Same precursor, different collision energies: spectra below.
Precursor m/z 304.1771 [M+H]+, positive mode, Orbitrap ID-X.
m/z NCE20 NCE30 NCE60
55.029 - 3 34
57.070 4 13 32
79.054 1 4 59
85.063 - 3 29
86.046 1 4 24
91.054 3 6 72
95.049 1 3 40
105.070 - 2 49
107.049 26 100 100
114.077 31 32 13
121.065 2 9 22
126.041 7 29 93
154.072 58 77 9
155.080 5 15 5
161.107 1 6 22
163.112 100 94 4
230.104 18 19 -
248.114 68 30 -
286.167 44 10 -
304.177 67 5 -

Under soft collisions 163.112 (C11H15O+) leads; under hard collisions 107.049 (C7H7O+) leads.
State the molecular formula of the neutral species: C15H21N5O2. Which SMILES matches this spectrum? CCC(C)c1ccc(OCC(=O)Nc2nnn(CC)n2)cc1. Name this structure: 2-[4-(butan-2-yl)phenoxy]-N-(2-ethyl-2H-tetrazol-5-yl)acetamide.
